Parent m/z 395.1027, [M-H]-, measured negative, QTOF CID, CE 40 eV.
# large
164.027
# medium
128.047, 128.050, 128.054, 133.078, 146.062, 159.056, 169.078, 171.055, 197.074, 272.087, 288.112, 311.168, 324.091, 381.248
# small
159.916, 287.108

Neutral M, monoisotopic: 396.1102. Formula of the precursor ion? C19H16ClN6O2-. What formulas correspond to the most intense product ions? 324.091 C18H15ClN3O-, 288.112 C18H14N3O-, 171.055 C10H7N2O-, 159.056 C9H7N2O-, 146.062 C9H8NO-, 133.078 C8H9N2-, 128.050 C9H6N-. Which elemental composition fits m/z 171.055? C10H7N2O-. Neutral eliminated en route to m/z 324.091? CHN3O. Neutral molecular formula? C19H17ClN6O2. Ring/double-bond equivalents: 14. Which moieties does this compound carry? amide; urea; benzene ring; aryl chloride. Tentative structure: Cc1c(C(=O)Nc2ccc3c(c2)N(C(N)=O)CC3)nnn1-c1ccccc1Cl.
